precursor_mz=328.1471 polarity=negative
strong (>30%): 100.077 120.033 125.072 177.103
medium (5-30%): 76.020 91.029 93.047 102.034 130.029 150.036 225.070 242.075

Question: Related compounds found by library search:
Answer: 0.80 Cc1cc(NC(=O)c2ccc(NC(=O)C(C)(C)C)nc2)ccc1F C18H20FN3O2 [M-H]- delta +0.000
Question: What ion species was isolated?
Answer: [M-H]-
Question: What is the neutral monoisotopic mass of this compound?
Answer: 329.1540
Question: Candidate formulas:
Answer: C18H20FN3O2 (+1.3 ppm), C14H29Cl2NO3 (+5.9 ppm), C13H29ClNO4P (+6.4 ppm), C8H24ClN9OS (+9.3 ppm); 39 CHNOPSFCl formulas within 10 ppm
Question: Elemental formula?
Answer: C18H20FN3O2
Question: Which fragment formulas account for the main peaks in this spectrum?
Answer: 242.075 C13H9FN3O-; 177.103 C10H13N2O-; 150.036 C8H5FNO-; 130.029 C8H4NO-; 120.033 C6H4N2O-; 100.077 C5H10NO-; 91.029 C5H3N2-; 76.020 C5H2N-
Question: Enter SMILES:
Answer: Cc1ccc(F)cc1NC(=O)c1ccc(NC(=O)C(C)(C)C)nc1
Question: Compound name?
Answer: 6-(2,2-dimethylpropanamido)-N-(5-fluoro-2-methylphenyl)pyridine-3-carboxamide
Question: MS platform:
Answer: Bruker timsTOF Pro 2
Question: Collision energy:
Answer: 60 eV
Question: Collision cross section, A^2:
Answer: 189.3
